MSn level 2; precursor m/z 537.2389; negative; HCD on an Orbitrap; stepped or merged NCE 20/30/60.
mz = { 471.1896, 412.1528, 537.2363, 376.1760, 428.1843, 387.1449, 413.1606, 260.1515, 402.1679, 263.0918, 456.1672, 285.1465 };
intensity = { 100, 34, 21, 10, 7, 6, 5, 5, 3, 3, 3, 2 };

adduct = [M-H]-
candidate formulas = C21H43FO12S (+0.5 ppm), C28H35ClN6O3 (+0.5 ppm), C20H45Cl2FN6OS2 (+0.8 ppm), C20H38F4N4O6S (+2.5 ppm); 190 CHNOPSFCl formulas within 5 ppm
formula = C28H35ClN6O3
fragments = 471.1896 C23H28ClN6O3-, 428.1843 C22H27ClN5O2-, 412.1528 C21H23ClN5O2-
smiles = COc1c(Nc2ncc(Cl)c(NC3C4C=CC(C4)C3C(N)=O)n2)ccc2c1CCC(N1CCOCC1)CC2
